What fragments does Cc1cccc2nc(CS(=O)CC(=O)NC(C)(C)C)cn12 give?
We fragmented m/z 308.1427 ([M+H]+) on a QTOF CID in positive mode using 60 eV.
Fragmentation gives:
No.|peak_mz|Intensity|label
1|146.085|100|C9H10N2+
2|145.077|67|C9H9N2+
3|93.058|20|
4|131.061|15|C8H7N2+
5|119.062|13|
6|92.050|8|
7|118.066|7|
8|117.046|6|C7H5N2+
9|104.050|3|
Ion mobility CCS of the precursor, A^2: 173.1
